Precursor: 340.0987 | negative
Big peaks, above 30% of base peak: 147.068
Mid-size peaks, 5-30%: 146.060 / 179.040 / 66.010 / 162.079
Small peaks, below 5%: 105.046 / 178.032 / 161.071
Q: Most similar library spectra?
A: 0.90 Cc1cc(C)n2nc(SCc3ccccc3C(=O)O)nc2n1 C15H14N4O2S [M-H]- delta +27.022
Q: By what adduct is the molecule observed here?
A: [M-H]-
Q: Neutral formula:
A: C15H15N7OS
Q: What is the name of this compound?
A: 2-[(5,7-dimethyl[1,2,4]triazolo[1,5-a]pyrimidin-2-yl)sulfanyl]-N'-(3-pyridinylmethylene)acetohydrazide
Q: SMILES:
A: Cc1cc(C)n2nc(SCC(=O)NN=Cc3cccnc3)nc2n1
Q: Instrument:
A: Orbitrap ID-X
Q: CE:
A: NCE 60
